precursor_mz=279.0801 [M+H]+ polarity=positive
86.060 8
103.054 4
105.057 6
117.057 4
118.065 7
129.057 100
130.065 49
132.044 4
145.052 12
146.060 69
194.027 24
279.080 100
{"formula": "C13H14N2O3S", "fragments": "194.027 C9H8NO2S+, 130.065 C9H8N+, 129.057 C9H7N+", "smiles": "O=S(=O)(c1cccc2cnccc12)N1CCOCC1", "instrument": "Orbitrap ID-X", "collision_energy": "merged NCE 20/45/60"}
